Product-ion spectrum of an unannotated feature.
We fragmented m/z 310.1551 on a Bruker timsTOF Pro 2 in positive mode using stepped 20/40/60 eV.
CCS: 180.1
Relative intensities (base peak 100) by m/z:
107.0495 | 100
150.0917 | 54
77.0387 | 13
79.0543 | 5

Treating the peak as [M+H]+ leaves a neutral of 310.1551 - 1.0073 = 309.1478 Da.
Searched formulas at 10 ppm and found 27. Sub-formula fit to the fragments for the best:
C18H19N3O2 +0.3 ppm, 100%
C8H17F2N9O2 +1.6 ppm, 100%
C11H19N9S -1.9 ppm, 100%
C13H20ClN7 +3.1 ppm, 100%
C14H15N9 +9.0 ppm, 100%
No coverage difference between C18H19N3O2 and C14H15N9 was observed; formula = C18H19N3O2 (+0.3 ppm, RDBE 11).
MS2 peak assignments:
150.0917 C9H12NO+, loss of C9H8N2O
107.0495 C7H7O+, loss of C11H13N3O
79.0543 C6H7+, loss of C12H13N3O2
77.0387 C6H5+, loss of C12H15N3O2; phenyl
Portions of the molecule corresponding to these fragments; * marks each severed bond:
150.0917 *CN(C)Cc1cccc(O)c1
107.0495 *Cc1cccc(O)c1
Our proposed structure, Cc1ccc(-c2noc(CN(C)Cc3cccc(O)c3)n2)cc1, matches the formula C18H19N3O2.
